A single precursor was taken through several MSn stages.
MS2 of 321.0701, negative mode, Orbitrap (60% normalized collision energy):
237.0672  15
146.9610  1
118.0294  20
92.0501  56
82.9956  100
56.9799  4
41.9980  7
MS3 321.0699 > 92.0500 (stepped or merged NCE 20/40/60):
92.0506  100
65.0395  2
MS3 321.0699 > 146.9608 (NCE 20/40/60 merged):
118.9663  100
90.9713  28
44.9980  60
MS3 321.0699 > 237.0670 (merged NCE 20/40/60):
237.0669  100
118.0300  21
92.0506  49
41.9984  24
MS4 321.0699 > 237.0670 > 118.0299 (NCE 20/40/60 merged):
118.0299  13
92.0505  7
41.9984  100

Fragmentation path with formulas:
C18H13N2O2S- -(C12H7NO2S)-> C6H6N-
C18H13N2O2S- -(C4H4S)-> C14H9N2O2- -(C7H5NO)-> C7H4NO-
adduct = [M-H]-
formula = C18H14N2O2S
smiles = O=C(Nc1ccccc1)c1ccc(NC(=O)c2cccs2)cc1
name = N-[4-(phenylcarbamoyl)phenyl]thiophene-2-carboxamide
